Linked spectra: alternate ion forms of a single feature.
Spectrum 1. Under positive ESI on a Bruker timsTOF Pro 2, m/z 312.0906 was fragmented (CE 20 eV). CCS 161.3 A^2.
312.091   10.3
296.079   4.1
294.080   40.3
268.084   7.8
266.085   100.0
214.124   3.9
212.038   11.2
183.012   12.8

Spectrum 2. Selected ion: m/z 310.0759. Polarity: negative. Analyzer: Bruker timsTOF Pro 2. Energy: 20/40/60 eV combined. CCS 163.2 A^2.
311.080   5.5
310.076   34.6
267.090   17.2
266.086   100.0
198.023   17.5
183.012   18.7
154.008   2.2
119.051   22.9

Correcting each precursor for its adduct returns 311.0833 from 312.0906 as [M+H]+; 311.0832 from 310.0759 as [M-H]-.
FORMULA: C14H17NO5S
FRAGMENTS: from the [M+H]+ precursor, 294.080 C14H16NO4S+; 266.085 C13H16NO3S+; 212.038 C9H10NO3S+; 183.012 C8H7O3S+
SMILES: C1C(C(=O)O)CCCN1S(=O)(=O)c1cccc2c1OCC2
